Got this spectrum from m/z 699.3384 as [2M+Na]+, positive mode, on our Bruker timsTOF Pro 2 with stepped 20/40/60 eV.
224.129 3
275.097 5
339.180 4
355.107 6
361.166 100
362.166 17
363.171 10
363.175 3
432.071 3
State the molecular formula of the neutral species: C19H22N4O2.
